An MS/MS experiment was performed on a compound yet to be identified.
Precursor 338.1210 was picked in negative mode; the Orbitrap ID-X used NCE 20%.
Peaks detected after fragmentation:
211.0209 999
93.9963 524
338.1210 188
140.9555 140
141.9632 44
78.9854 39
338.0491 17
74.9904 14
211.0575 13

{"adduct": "[M-H]-", "formula": "C12H25N3O4S2", "smiles": "CCC(C)(C)CNC(=O)N1CCS(=O)(=NS(C)(=O)=O)CC1"}
